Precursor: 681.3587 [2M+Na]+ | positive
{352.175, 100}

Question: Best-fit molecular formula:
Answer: C17H23N5O2
Question: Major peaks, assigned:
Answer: 352.175 C17H23N5NaO2+
Question: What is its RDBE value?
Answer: 9
Question: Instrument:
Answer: Bruker timsTOF Pro 2
Question: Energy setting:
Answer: 20/40/60 eV combined
Question: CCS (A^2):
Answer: 260.0
